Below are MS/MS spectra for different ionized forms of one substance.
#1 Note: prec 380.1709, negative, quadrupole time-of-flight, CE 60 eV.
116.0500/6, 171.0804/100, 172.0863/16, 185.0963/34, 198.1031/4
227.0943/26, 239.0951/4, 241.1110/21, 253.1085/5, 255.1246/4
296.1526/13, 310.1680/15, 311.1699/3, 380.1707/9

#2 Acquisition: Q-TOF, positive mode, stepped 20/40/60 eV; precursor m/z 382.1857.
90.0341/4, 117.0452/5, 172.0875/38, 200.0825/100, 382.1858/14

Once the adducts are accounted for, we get 381.1782 from 380.1709 as [M-H]-; 381.1784 from 382.1857 as [M+H]+.
FORMULA	C18H22F3N5O
FRAGMENTS	from the [M+H]+ precursor, 200.0825 C11H10N3O+; 172.0875 C10H10N3+; 90.0341 C6H4N+
SMILES	CCc1nc(-c2ccc(C(=O)N3CCCN(CC(F)(F)F)CC3)cc2)n[nH]1
